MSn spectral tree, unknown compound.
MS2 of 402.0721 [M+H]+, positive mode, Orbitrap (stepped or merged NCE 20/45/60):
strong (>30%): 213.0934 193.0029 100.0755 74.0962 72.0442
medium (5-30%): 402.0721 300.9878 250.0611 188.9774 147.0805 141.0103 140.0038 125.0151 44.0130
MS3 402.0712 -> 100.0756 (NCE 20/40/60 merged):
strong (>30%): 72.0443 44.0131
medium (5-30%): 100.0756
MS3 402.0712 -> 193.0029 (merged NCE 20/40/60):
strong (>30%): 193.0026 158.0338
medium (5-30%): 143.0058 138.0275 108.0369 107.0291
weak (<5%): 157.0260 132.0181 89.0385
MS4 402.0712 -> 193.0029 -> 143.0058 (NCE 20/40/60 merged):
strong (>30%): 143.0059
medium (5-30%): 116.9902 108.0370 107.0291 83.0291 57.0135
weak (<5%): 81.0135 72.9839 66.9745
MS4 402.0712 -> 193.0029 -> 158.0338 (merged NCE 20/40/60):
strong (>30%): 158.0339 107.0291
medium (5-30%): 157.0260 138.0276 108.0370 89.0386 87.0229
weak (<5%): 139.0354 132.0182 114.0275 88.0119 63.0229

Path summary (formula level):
C16H21ClN3O3S2+ -(C11H11ClN2O2S2)-> C5H10NO+
formula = C16H20ClN3O3S2
smiles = CCN(CC)C(=O)Cc1csc(NS(=O)(=O)c2cccc(Cl)c2C)n1
